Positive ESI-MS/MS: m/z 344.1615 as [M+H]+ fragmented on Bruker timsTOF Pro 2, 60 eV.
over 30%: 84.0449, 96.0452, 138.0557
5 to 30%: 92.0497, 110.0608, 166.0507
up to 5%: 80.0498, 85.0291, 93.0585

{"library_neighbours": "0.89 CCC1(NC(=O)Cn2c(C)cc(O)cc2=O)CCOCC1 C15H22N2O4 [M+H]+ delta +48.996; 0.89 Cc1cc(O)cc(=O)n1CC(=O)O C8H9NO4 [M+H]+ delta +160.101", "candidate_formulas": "C18H21N3O4 (+3.0 ppm), C10H26ClN7O2S (-4.4 ppm), C10H25N5O6S (+4.9 ppm), C15H31ClFNS2 (-8.2 ppm); 50 CHNOPSFCl formulas within 10 ppm", "formula": "C18H21N3O4", "groups": "amide, pyridine", "smiles": "Cc1cc(O)cc(=O)n1CC(=O)N(C)C1CCOC1c1cccnc1"}
